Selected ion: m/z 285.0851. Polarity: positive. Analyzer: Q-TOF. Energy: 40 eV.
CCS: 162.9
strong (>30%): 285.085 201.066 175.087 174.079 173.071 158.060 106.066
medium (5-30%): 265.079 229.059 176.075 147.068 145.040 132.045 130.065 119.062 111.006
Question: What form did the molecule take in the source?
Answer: [M+H]+
Question: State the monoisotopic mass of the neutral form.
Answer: 284.0773
Question: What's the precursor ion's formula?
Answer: C13H12F3N2O2+
Question: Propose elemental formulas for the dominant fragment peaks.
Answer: 201.066 C11H9N2O2+; 175.087 C10H11N2O+; 174.079 C10H10N2O+; 173.071 C10H9N2O+; 158.060 C10H8NO+
Question: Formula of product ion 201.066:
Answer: C11H9N2O2+
Question: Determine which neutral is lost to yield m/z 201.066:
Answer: C2H3F3
Question: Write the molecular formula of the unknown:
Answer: C13H11F3N2O2
Question: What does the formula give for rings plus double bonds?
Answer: 8
Question: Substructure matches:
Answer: amide; benzene ring; trifluoromethyl
Question: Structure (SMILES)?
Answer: Cc1coc(-c2cccc(NC(=O)CC(F)(F)F)c2)n1
